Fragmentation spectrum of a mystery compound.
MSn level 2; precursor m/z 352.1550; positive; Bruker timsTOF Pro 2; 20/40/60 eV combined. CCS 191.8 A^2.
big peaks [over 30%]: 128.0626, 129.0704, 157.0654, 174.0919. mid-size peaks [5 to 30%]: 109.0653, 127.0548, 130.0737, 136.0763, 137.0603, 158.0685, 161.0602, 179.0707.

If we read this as [M+H]+, the neutral should be 352.1550 - 1.0073 = 351.1477 Da.
Tolerance 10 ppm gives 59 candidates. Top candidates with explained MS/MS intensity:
C21H21NO4 +1.9 ppm, 96%
C16H22ClN5O2 +4.3 ppm, 98%
C15H22N5O3P +4.8 ppm, 98%
C14H18FN7O3 +6.3 ppm, 98%
Tie-break: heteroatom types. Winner C21H21NO4 (+1.9 ppm, RDBE 12); runner-up C16H22ClN5O2 needs more element kinds.
MS2 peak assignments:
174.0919 C11H12NO+, loss of C10H10O3
157.0654 C11H9O+, loss of C10H13NO3
129.0704 C10H9+, loss of C11H13NO4
128.0626 C10H8+, loss of C11H14NO4
109.0653 C7H9O+, loss of C14H13NO3
Portions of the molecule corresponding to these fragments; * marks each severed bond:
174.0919 *NC(=O)C1C2Cc3ccccc3C21
157.0654 *C(=O)C1C2Cc3ccccc3C21
129.0704 *C1C2Cc3ccccc3C12
128.0626 *C1C2Cc3ccccc3C12
It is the C21H21NO4 compound drawn as COc1cccc(C(CC(=O)O)NC(=O)C2C3Cc4ccccc4C32)c1.
